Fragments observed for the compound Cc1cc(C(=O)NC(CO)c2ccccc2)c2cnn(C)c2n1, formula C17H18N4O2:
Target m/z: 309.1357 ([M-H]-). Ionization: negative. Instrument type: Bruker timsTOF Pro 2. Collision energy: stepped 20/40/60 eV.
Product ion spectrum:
       M/Z         RA        Ion
--------------------------------
   279.126        100 C16H15N4O-
   146.072         65    C8H8N3-
   251.130         31  C15H15N4-
   116.026          7
   131.049          7
   309.137          4 C17H17N4O2-
   104.051          2     C7H6N-
